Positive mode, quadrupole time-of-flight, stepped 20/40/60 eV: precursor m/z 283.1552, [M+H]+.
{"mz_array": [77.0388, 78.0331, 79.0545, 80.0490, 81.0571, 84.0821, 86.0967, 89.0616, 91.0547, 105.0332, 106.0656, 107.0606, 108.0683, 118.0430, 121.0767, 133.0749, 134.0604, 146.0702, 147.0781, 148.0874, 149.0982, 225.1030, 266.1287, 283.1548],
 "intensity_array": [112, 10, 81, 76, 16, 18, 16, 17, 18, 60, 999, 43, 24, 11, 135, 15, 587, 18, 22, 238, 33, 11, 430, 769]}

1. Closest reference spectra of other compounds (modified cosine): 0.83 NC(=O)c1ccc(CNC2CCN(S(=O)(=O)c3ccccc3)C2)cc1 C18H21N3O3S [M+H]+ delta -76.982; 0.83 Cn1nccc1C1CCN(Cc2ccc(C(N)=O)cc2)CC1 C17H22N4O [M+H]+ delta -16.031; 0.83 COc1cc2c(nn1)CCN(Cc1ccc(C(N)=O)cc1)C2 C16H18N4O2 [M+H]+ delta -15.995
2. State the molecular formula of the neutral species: C16H18N4O
3. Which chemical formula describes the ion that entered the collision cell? C16H19N4O+
4. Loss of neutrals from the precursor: H3N (ammonia) to 266.1287
5. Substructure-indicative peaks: 105.0332 = benzoyl, 77.0388 = phenyl
6. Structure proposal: Cc1ncc2c(n1)CN(Cc1ccc(C(N)=O)cc1)CC2
